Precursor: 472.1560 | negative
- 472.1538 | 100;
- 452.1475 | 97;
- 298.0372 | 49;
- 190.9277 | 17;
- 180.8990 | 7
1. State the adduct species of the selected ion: [M-H]-
2. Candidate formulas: C23H25ClFN5O3 (+0.6 ppm), C23H24F5NO4 (+1.5 ppm), C25H24N5O3P (+3.4 ppm), C21H22ClF2N9 (-4.6 ppm); 134 CHNOPSFCl formulas within 5 ppm
3. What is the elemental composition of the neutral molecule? C23H25ClFN5O3
4. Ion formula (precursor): C23H24ClFN5O3-
5. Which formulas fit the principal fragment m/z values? 452.1475 C23H23ClN5O3-
6. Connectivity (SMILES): CNC(=O)CN1CCC(Oc2cc3c(Nc4cccc(Cl)c4F)ncnc3cc2OC)CC1
7. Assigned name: Sapitinib
8. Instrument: Orbitrap ID-X
9. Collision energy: NCE 20
